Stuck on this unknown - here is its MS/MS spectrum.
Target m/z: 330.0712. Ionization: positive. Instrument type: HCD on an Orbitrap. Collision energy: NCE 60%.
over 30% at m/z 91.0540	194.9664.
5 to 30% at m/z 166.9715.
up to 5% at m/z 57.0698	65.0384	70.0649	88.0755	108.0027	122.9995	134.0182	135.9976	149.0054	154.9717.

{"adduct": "[M+H]+", "formula": "C18H16ClNOS", "smiles": "c12ccccc1c(Cl)c(C(=O)NCCCc1ccccc1)s2"}
